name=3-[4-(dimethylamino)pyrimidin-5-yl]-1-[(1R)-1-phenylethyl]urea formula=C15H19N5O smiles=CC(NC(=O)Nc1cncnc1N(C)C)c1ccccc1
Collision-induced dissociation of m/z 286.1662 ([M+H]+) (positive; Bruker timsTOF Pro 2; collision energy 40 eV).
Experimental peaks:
strong (above 30% of base peak): 165.078 [C7H9N4O+]
medium (5-30%): 124.051 [C5H6N3O+]	139.098 [C6H11N4+]
weak (below 5%): 111.056	122.035 [C5H4N3O+]	137.083 [C6H9N4+]	138.067
